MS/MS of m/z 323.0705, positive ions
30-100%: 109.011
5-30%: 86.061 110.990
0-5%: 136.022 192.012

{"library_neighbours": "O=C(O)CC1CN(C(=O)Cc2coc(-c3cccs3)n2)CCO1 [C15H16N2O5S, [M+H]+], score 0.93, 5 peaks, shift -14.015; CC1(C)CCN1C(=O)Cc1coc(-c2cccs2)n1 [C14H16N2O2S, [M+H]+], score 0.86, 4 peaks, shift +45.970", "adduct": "[M+H]+", "formula": "C14H14N2O5S", "smiles": "O=C(O)C1COCCN1C(=O)Cc1coc(-c2cccs2)n1", "instrument": "Bruker timsTOF Pro 2", "collision_energy": "60 eV", "ccs": "170.3"}
